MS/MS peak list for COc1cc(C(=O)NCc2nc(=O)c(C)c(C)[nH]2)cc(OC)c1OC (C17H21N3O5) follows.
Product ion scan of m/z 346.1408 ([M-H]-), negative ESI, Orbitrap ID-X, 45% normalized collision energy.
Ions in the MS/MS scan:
strong (>30%): 150.0662 153.0183 180.0416 316.0923
medium (5-30%): 123.0557 137.0234 137.9952 152.0466 177.0534 178.0611 227.0848 298.0813 301.0697 330.1082 331.1169 346.1389
